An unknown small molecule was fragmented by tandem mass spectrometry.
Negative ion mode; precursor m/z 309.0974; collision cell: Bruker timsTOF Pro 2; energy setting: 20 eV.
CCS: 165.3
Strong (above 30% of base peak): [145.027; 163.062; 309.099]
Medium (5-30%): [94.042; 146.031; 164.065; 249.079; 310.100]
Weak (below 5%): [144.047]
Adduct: [M-H]-
Formula: C14H13F3N4O
Smiles: O=C(NCCNc1cnccn1)c1ccccc1C(F)(F)F
